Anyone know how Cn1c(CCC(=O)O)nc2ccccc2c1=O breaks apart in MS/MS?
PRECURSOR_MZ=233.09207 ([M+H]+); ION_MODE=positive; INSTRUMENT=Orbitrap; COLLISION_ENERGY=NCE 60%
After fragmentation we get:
215.08151 3
187.08659 21
159.05528 2
158.05999 6
155.06037 3
150.05498 6
146.06008 4
132.04437 100
130.06512 13
130.02877 2
105.03348 5
104.04941 7
95.04911 4
77.03859 3
68.04940 36
55.01785 5
